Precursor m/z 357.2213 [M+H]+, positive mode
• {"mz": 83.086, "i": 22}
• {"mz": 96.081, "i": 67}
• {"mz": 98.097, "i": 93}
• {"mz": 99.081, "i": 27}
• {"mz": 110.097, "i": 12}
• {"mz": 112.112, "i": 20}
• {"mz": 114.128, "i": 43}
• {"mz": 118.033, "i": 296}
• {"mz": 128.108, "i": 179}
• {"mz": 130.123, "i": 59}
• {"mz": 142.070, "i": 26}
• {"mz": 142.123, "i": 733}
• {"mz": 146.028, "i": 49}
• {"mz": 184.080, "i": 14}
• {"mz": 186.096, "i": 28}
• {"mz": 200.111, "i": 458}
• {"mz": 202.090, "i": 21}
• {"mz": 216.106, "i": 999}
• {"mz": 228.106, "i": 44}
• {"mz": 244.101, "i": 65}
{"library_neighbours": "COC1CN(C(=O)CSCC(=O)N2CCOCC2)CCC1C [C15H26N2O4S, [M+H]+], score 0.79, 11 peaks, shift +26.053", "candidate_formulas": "C18H32N2O3S (+1.9 ppm), C14H32N2O8 (-5.2 ppm), C18H32F4S (-5.8 ppm), C20H30F2O3 (-6.4 ppm); 39 CHNOPSFCl formulas within 10 ppm", "formula": "C18H32N2O3S", "fragments": "216.106 C10H18NO2S+; 200.111 C10H18NOS+; 142.123 C8H16NO+", "smiles": "COC1CN(C(=O)CSCC(=O)N(C)C2CCCCC2)CCC1C", "name": "N-cyclohexyl-2-{[2-(3-methoxy-4-methylpiperidin-1-yl)-2-oxoethyl]sulfanyl}-N-methylacetamide", "instrument": "Bruker timsTOF Pro 2", "collision_energy": "40 eV", "ccs": "189.6"}
